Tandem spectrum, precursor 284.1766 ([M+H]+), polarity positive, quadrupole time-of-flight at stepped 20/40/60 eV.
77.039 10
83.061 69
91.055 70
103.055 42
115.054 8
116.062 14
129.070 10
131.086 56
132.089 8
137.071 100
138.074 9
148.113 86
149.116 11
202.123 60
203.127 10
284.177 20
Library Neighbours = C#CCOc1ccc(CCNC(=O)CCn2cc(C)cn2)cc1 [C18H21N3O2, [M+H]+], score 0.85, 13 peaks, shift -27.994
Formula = C17H21N3O
Name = 3-(4-methyl-1H-pyrazol-1-yl)-N-[(1-phenylcyclopropyl)methyl]propanamide
Smiles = Cc1cnn(CCC(=O)NCC2(c3ccccc3)CC2)c1
